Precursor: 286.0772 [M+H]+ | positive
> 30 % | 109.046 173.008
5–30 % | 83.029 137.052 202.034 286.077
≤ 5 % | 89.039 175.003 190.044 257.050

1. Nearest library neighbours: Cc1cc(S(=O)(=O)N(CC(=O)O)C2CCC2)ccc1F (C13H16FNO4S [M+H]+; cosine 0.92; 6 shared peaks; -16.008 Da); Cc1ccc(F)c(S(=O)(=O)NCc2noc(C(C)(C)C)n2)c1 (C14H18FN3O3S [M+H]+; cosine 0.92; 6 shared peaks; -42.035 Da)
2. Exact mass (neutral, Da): 285.0696
3. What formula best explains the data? C10H12FN5O2S
4. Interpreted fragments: 202.034 C8H9FNO2S+; 173.008 C7H6FO2S+; 109.046 C7H6F+; 89.039 C7H5+
5. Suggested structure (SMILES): Cc1cc(S(=O)(=O)NCc2nnnn2C)ccc1F
6. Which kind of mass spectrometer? Bruker timsTOF Pro 2
7. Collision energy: 20/40/60 eV combined
8. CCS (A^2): 162.3
